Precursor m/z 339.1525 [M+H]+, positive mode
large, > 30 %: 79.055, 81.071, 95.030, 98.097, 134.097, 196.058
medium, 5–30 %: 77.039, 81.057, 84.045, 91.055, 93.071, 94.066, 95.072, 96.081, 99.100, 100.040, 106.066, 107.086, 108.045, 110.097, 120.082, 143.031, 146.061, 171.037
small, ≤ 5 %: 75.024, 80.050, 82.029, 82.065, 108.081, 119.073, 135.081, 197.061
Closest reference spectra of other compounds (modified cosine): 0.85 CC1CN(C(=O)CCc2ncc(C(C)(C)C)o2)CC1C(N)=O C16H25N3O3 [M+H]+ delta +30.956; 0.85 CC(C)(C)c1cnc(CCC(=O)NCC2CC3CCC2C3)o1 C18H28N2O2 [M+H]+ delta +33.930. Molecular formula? C17H20F2N2O3. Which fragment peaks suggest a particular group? 77.039 = phenyl. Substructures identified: amide, benzene ring. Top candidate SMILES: CC(C)(C)c1cnc(CCC(=O)Nc2ccc(OC(F)F)cc2)o1. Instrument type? Bruker timsTOF Pro 2. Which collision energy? 60 eV. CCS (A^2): 189.5.
